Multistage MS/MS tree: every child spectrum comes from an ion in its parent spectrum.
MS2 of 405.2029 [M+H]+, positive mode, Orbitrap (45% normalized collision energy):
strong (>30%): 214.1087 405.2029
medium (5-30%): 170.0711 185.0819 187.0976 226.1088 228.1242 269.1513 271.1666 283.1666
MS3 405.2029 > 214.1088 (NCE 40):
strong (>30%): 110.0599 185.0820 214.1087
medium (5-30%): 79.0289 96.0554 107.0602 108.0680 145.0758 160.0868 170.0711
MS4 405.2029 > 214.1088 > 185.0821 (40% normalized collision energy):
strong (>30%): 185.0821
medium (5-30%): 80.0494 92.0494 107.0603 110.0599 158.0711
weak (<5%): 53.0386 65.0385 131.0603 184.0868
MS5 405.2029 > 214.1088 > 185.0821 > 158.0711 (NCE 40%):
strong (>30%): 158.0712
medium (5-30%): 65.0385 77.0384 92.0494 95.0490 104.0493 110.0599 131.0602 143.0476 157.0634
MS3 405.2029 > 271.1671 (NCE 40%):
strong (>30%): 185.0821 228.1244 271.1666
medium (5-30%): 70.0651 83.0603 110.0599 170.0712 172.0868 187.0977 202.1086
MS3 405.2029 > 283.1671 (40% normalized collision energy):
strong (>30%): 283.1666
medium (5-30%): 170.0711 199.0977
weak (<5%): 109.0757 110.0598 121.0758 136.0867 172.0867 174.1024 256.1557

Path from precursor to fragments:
C22H25N6O2+ -(C11H13NO2)-> C11H12N5+ -(CH3N)-> C10H9N4+ -(CHN)-> C9H8N3+
C22H25N6O2+ -(C8H6O2)-> C14H19N6+
C22H25N6O2+ -(C7H6O2)-> C15H19N6+
1. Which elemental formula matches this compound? C22H24N6O2
2. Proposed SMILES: Cc1ccnc(Nc2ccc(N3CCN(C(=O)COc4ccccc4)CC3)nn2)c1
